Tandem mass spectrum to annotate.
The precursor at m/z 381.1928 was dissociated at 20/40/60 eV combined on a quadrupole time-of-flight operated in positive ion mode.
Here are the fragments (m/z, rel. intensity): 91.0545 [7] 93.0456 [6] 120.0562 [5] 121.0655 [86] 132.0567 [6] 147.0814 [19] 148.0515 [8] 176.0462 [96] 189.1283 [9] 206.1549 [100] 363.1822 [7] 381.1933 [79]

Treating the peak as [M+H]+ leaves a neutral of 381.1928 - 1.0073 = 380.1855 Da.
10 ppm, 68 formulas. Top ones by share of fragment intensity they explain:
C14H24N10OS 0.0 ppm, 100%
C18H25FN4O4 -1.2 ppm, 100%
C21H24N4O3 +1.8 ppm, 100%
Equal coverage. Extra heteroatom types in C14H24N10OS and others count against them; C21H24N4O3 stands (+1.8 ppm, RDBE 12).
Product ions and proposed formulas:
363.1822 C21H23N4O2+, loss of water (H2O)
206.1549 C13H20NO+, loss of C8H5N3O2
189.1283 C13H17O+, loss of C8H8N4O2
176.0462 C8H6N3O2+, loss of C13H19NO
148.0515 C7H6N3O+, loss of C14H19NO2
147.0814 C10H11O+, loss of C11H14N4O2
121.0655 C8H9O+, loss of C13H16N4O2
For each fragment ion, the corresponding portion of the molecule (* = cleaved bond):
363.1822 *c1c(C(=O)N2CCCCCC2c2ccc(OC)cc2)cnc2c1cnn2C
206.1549 *N1CCCCCC1c1ccc(OC)cc1
189.1283 *CCCCCC(*)c1ccc(OC)cc1
176.0462 *C(=O)c1cnc2c(cnn2C)c1O
The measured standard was 5-[2-(4-methoxyphenyl)azepane-1-carbonyl]-1-methyl-1H-pyrazolo[3,4-b]pyridin-4-ol (C21H24N4O3), SMILES c1cc(OC)ccc1C1CCCCCN1C(=O)c1cnc2c(cnn2C)c1O.
